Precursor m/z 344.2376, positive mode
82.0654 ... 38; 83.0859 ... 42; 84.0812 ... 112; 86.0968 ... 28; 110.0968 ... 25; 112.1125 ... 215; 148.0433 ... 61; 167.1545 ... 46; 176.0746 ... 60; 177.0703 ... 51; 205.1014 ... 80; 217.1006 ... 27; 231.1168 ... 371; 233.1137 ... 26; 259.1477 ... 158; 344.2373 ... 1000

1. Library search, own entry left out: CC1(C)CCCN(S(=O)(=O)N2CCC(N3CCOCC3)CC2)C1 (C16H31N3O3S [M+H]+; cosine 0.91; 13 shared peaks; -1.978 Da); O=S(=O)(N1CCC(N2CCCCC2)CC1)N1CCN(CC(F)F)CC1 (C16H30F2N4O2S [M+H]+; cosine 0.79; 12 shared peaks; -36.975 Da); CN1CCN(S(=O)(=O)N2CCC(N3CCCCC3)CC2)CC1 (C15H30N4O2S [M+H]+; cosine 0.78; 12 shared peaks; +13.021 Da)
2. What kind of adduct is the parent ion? [M+H]+
3. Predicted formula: C17H33N3O2S
4. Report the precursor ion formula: C17H34N3O2S+
5. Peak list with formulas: 259.1477 C12H23N2O2S+; 231.1168 C10H19N2O2S+; 176.0746 C7H14NO2S+; 167.1545 C10H19N2+; 148.0433 C5H10NO2S+; 112.1125 C7H14N+; 84.0812 C5H10N+; 83.0859 C6H11+
6. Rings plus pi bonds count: 3
7. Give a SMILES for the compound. CC1CC(C)CN(S(=O)(=O)N2CCC(N3CCCCC3)CC2)C1
8. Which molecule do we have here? 1'-[(3,5-dimethylpiperidin-1-yl)sulfonyl]-1,4'-bipiperidine
9. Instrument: Bruker timsTOF Pro 2
10. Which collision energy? stepped 20/40/60 eV
11. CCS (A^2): 181.0
